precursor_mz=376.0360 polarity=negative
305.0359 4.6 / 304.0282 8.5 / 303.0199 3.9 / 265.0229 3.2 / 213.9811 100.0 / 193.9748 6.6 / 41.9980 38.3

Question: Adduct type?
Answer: [M-H]-
Question: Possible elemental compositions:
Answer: C14H17ClFN3O2S2 (-0.5 ppm), C16H21Cl2NOS2 (-2.3 ppm), C17H10F3N3O2S (-3.5 ppm), C9H12ClF4N7OS (-4.2 ppm); 86 CHNOPSFCl formulas within 5 ppm
Question: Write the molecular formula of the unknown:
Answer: C17H10F3N3O2S
Question: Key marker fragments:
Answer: 41.9980 = cyanate
Question: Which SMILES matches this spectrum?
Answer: O=c1[nH]c(=O)c2sc3nc(Cc4ccccc4)cc(C(F)(F)F)c3c2[nH]1
Question: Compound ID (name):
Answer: 7-benzyl-9-(trifluoromethyl)pyrido[3',2':4,5]thieno[3,2-d]pyrimidine-2,4-diol
Question: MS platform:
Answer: Orbitrap ID-X
Question: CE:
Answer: NCE 60%
